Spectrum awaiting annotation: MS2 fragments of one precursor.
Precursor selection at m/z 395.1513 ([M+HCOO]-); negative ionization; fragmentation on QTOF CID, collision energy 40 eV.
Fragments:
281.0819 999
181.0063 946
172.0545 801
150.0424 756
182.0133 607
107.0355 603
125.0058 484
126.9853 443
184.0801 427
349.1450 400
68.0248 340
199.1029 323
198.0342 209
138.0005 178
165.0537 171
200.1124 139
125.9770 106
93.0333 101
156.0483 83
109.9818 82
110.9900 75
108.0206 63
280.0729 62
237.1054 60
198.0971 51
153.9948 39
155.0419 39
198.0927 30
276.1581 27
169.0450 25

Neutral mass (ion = [M+HCOO]-): 395.1513 - 44.9982 = 350.1531 Da.
formula_candidates=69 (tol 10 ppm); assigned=C15H22N6O2S; error=+1.7 ppm; rdbe=8
Taking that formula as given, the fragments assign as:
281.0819 C10H13N6O2S-, loss of C6H10O2
184.0801 C9H14NOS-, loss of C7H9N5O3
182.0133 C5H4N5OS-, loss of C11H19NO3
181.0063 C7H5N2O2S-, loss of C9H18N4O2
172.0545 C6H10N3OS-, loss of C10H13N3O3
150.0424 C5H4N5O-, loss of C11H19NO3S
125.0058 C6H5OS-, loss of C10H18N6O3
Annotated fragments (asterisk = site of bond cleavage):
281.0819 *NC(=O)C(Sc1nnc(Cn2cncn2)o1)C(C)C
182.0133 *Sc1nnc(Cn2cncn2)o1
181.0063 *C(=O)C(Sc1nnc(*)o1)C(C)C
150.0424 *c1nnc(Cn2cncn2)o1
Formula C15H22N6O2S - structure CC(C)C(Sc1nnc(Cn2cncn2)o1)C(=O)NC1CCCC1.
